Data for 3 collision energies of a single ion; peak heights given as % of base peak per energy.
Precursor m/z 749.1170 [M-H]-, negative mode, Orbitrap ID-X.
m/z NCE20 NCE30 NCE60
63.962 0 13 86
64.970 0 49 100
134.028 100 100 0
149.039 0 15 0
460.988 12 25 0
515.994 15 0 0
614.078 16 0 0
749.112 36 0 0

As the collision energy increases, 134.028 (C4H8NO2S-) gives way to 64.970 (HO2S-) as the dominant ion.
Which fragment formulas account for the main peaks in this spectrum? 149.039 C4H9N2O2S-; 134.028 C4H8NO2S-; 64.970 HO2S-; 63.962 O2S-. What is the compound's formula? C33H31Cl2F3N6O3S2. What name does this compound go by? CB1-IN-1. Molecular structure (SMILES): O=C(NN1CCCCC1)c1nn(-c2ccc(Cl)cc2Cl)c(-c2ccc(C#Cc3ccc(C(F)(F)F)cc3)s2)c1CNS(=O)(=O)N1CCCC1.
